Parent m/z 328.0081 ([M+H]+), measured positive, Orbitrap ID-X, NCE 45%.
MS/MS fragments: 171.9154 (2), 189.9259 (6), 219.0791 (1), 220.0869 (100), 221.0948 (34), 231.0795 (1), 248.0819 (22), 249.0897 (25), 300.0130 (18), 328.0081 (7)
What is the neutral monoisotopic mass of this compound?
327.0007
Identify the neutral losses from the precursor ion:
Br (a bromine radical) to 249.0897
Which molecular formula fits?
C15H10BrN3O
Hydrogen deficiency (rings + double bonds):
12
What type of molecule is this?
Organoheterocyclic compounds > Indoles and derivatives > Indoles
Groups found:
lactam, benzene ring, pyridine, indole, aryl bromide
What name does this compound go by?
1-Azakenpaullone
Give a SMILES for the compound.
O=C1Cc2c([nH]c3ccc(Br)cc23)-c2ncccc2N1
